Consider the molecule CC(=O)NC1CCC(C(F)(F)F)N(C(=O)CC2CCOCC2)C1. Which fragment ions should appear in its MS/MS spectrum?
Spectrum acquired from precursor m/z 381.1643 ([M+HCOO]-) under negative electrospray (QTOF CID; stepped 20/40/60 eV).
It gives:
142.086 (41) (C7H12NO2-); 169.078 (97) (C8H10FN2O-); 209.088 (33); 253.136 (307) (C13H18FN2O2-); 273.143 (150); 295.146 (69) (C15H20FN2O3-); 315.153 (747); 335.160 (1000) (C15H22F3N2O3-)
